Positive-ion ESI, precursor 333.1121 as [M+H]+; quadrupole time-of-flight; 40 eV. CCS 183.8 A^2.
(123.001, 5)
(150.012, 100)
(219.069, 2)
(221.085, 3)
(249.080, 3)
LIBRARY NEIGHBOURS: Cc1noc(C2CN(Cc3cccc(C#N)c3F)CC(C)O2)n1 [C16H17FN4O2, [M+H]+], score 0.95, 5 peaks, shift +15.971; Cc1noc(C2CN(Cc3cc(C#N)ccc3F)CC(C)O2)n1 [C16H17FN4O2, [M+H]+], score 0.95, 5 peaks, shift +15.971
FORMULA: C16H17ClN4O2
FRAGMENTS: 249.080 C13H14ClN2O+; 221.085 C12H14ClN2+; 150.012 C8H5ClN+; 123.001 C7H4Cl+
GROUPS: tertiary amine, nitrile, benzene ring, morpholine, aryl chloride
SMILES: n1oc(C2CN(Cc3ccc(C#N)cc3Cl)CC(C)O2)nc1C
